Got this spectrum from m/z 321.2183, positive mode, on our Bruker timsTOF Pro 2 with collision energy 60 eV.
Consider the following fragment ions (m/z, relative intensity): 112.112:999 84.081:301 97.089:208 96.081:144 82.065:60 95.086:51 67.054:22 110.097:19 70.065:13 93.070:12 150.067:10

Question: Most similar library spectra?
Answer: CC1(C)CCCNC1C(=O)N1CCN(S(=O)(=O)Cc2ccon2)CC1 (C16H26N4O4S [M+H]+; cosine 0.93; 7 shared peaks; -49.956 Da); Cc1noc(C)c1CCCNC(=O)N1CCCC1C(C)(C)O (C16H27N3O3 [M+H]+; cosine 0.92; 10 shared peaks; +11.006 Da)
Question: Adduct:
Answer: [M+H]+
Question: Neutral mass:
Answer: 320.2100
Question: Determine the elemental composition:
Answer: C18H28N2O3
Question: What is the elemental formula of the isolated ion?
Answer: C18H29N2O3+
Question: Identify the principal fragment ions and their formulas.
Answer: 112.112 C7H14N+, 97.089 C6H11N+, 84.081 C5H10N+
Question: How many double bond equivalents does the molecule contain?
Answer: 6
Question: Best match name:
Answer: N-[2-(3,4-dimethoxyphenyl)ethyl]-3,3-dimethylpiperidine-2-carboxamide
Question: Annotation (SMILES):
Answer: c1(OC)cc(CCNC(=O)C2NCCCC2(C)C)ccc1OC
